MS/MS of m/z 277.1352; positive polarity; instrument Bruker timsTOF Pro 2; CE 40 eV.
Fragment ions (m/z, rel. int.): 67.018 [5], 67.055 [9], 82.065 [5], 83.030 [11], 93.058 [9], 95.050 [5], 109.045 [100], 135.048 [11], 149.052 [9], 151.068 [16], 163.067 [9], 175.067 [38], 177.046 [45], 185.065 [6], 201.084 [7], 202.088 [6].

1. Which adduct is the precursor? [M+H]+
2. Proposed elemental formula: C15H17FN2O2
3. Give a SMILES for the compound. COCC1(Cc2nc(-c3cc(C)cc(F)c3)no2)CC1
